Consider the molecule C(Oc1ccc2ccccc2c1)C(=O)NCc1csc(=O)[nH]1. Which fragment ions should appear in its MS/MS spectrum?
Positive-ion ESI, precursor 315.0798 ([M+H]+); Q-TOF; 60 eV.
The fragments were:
70.0287 18
114.0011 12
115.0553 7
116.0620 4
117.0694 3
127.0543 100
129.0694 32
144.0576 14
145.0658 7
157.0655 2
Ion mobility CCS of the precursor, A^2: 164.9
